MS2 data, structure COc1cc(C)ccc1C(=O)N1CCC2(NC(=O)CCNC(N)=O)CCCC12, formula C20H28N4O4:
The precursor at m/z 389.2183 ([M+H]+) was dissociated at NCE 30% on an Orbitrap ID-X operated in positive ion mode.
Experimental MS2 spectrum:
# Intense, over 30%
149.059
# Moderate, 5 to 30%
166.086 / 329.186
# Faint, up to 5%
258.149 / 317.186 / 346.212 / 372.192
